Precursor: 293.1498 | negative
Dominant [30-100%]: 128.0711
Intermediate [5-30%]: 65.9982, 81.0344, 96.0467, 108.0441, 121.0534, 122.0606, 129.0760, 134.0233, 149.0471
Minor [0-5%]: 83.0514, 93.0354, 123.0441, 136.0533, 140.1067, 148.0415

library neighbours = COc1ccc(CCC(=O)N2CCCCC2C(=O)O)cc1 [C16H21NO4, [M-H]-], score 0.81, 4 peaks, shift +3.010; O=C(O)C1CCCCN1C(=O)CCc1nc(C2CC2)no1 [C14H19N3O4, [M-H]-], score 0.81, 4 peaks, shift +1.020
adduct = [M-H]-
neutral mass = 294.1580
candidate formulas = C15H22N2O4 (-3.0 ppm), C16H18N6 (-7.5 ppm), C18H21F3 (-8.4 ppm), C14H27ClO4 (-9.2 ppm); 22 CHNOPSFCl formulas within 10 ppm
formula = C15H22N2O4
groups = carboxylic acid, amide, piperidine
smiles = Cc1noc(C)c1CC(C)C(=O)N1CCCCC1C(=O)O
instrument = Bruker timsTOF Pro 2
collision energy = 60 eV
ccs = 170.5
